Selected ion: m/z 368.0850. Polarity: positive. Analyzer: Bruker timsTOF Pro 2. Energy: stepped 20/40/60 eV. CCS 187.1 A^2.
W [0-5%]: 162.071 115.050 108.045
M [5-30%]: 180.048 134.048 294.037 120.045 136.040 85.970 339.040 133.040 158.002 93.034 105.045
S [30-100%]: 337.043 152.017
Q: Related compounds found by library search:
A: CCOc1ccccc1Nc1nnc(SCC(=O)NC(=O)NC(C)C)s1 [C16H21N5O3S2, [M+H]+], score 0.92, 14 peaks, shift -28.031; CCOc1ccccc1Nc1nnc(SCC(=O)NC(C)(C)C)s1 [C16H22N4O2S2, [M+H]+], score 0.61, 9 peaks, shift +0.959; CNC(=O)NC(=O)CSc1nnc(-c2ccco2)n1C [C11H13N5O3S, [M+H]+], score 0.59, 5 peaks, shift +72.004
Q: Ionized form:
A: [M+H]+
Q: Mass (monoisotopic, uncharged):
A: 367.0773
Q: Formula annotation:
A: C14H17N5O3S2
Q: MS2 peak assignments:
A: 337.043 C13H13N4O3S2+, 294.037 C12H12N3O2S2+, 120.045 C7H6NO+, 93.034 C6H5O+, 85.970 C2NOS+
Q: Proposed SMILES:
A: s1c(Nc2ccccc2OCC)nnc1SCC(=O)NC(=O)NC
